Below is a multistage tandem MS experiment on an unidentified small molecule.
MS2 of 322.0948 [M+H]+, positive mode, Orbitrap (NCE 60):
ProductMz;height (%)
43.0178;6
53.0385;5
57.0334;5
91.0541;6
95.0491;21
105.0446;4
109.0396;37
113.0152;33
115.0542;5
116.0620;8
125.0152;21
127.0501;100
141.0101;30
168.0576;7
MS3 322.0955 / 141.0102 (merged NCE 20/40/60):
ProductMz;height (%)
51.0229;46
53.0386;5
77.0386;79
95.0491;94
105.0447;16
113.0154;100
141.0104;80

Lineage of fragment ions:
C15H17ClN3O3+, minus C8H11N3O2 gives C7H6ClO+
- Predicted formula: C15H16ClN3O3
- Proposed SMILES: CCC(NC(=O)c1cc(C)[nH]n1)(C(=O)O)c1ccc(Cl)cc1
